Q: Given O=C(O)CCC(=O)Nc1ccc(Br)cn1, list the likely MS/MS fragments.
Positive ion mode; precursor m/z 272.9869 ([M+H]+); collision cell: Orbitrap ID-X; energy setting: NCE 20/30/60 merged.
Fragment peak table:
# Abundant (>30%)
172.971 [C5H6BrN2+] / 173.955 / 208.971 [C8H6BrN2+] / 226.982 [C8H8BrN2O+] / 254.977 [C9H8BrN2O2+]
# Less abundant (5-30%)
55.018 [C3H3O+] / 73.028 [C3H5O2+] / 94.052 [C5H6N2+] / 101.023 [C4H5O3+] / 155.945 [C5H3BrN+] / 184.971 [C6H6BrN2+] / 194.990 / 272.988 [C9H10BrN2O3+]
# Low abundance (<5%)
45.033 [C2H5O+] / 67.041
